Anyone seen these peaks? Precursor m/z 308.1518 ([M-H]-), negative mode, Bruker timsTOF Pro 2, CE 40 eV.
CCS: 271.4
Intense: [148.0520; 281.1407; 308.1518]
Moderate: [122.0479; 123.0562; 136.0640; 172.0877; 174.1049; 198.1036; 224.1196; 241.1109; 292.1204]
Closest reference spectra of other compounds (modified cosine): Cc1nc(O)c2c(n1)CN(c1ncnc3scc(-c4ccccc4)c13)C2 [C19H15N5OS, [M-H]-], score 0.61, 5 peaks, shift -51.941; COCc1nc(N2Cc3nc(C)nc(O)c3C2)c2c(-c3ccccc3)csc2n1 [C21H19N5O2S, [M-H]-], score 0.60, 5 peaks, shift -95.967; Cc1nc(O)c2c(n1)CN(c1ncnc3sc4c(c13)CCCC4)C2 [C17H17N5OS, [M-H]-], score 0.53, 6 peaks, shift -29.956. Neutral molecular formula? C17H19N5O. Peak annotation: 292.1204 C16H14N5O-; 281.1407 C16H17N4O-; 198.1036 C12H12N3-; 174.1049 C10H12N3-; 172.0877 C10H10N3-; 148.0520 C7H6N3O-; 123.0562 C6H7N2O-. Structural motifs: pyrimidine. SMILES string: Cc1nc(O)c2c(n1)CN(c1nc(C3CC3)nc3c1CCC3)C2.
